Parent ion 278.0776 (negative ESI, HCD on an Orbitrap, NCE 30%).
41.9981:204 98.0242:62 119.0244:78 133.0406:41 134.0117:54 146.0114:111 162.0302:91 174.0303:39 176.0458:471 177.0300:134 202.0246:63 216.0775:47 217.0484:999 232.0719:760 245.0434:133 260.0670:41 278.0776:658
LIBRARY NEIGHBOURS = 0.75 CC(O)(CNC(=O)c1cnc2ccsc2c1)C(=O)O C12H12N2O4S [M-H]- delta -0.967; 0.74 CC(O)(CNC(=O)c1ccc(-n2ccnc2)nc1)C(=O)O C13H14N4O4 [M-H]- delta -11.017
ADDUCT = [M-H]-
NEUTRAL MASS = 279.0855
CANDIDATE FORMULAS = C15H18ClNS (+0.1 ppm), C7H14ClN7O3 (+0.8 ppm), C12H13N3O5 (-2.3 ppm), C11H19FNO2PS (-3.4 ppm), C12H16ClF2NO2 (+4.0 ppm); 15 CHNOPSFCl formulas within 5 ppm
FORMULA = C12H13N3O5
FRAGMENTS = 232.0719 C11H10N3O3-, 217.0484 C10H7N3O3-, 176.0458 C8H6N3O2-
NEUTRAL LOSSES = CH2O2 (formic acid (or H2O + CO)) to 232.0719
SMILES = Cc1noc2ncc(C(=O)NCC(C)(O)C(=O)O)cc12
